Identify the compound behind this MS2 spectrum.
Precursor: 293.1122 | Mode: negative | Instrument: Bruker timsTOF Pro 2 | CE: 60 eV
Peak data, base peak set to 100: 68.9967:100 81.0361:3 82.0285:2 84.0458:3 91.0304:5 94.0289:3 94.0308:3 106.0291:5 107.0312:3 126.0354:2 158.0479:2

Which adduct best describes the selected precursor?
[M-H]-
Precursor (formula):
C12H16F3N2O3-
Peak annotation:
106.0291 C6H4NO-; 94.0289 C5H4NO-; 84.0458 C4H6NO-; 68.9967 CF3-
How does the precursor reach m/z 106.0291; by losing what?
C6H12F3NO2
What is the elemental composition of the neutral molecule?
C12H17F3N2O3
Anyone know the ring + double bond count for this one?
4
SMILES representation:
CC(=O)N1CC(O)CC1C(=O)NC(C1CC1)C(F)(F)F
Compound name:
(2R,4S)-1-acetyl-N-(1-cyclopropyl-2,2,2-trifluoroethyl)-4-hydroxypyrrolidine-2-carboxamide
